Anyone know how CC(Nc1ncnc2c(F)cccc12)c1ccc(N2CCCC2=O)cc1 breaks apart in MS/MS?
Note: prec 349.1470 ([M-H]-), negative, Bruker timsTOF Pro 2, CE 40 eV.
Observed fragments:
114.0213 3
141.0351 3 C10H5O-
142.0403 27 C8H4N3-
160.0323 60 C8H3FN3-
161.0528 17 C9H6FN2-
162.0475 27 C8H5FN3-
162.0518 9
278.0981 5
305.0808 14
305.0846 23 C17H10FN4O-
305.0921 15
305.1218 3 C18H14FN4-
334.1247 31 C19H15FN4O-
349.1485 100 C20H18FN4O-
Collision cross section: 194.0
